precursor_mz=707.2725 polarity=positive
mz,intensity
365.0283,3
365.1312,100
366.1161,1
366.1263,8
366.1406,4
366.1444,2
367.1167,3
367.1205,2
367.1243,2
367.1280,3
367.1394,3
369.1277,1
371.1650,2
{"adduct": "[2M+Na]+", "formula": "C16H23FN2O3S", "instrument": "Bruker timsTOF Pro 2", "collision_energy": "60 eV", "ccs": "246.0"}
